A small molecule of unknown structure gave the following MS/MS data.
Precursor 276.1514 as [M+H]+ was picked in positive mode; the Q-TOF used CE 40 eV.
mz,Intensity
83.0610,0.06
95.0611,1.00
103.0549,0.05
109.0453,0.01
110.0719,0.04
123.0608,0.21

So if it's [M+H]+, the molecule itself is 276.1514 - 1.0073 = 275.1441 Da.
13 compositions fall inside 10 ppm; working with C15H18FN3O (+2.7 ppm; RDBE 8).
Sub-formulas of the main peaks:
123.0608 C8H8F+, loss of C7H11N3O
83.0610 C4H7N2+, loss of C11H12FNO
Possible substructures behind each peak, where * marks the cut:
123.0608 *C(C)c1ccc(F)cc1
83.0610 *c1ccnn1C
Structure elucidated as CC(CC(=O)NCc1ccnn1C)c1ccc(F)cc1; its formula is C15H18FN3O.
